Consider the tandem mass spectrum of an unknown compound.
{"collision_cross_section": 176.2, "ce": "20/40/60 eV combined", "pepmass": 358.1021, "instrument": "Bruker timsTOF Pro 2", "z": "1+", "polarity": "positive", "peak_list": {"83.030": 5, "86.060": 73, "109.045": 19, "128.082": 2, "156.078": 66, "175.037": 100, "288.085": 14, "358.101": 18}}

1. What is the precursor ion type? [M+H]+
2. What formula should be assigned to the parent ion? C15H15F3N3O4+
3. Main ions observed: 288.085 C13H13F3NO3+; 175.037 C8H6F3O+; 86.060 C4H8NO+
4. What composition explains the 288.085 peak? C13H13F3NO3+
5. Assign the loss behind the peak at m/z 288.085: C2H2N2O
6. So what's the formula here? C15H14F3N3O4
7. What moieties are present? amide; benzene ring; morpholine; trifluoromethyl
8. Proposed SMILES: O=C(Cc1cccc(OC(F)(F)F)c1)N1CCOCC1c1ncon1
